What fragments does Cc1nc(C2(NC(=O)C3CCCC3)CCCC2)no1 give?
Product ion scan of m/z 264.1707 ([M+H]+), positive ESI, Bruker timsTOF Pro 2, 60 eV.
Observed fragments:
    151.0973 (2)
    151.0876 (2)
    137.0612 (2)
    114.0932 (4)
    109.0761 (80)
    92.0484 (7)
    89.0371 (3)
    84.0803 (98)
    82.0654 (16)
    81.0450 (4)
    80.0504 (6)
    79.0568 (6)
    77.0377 (10)
    69.0698 (100)
    67.0538 (40)
    65.0401 (8)
CCS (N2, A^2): 161.2
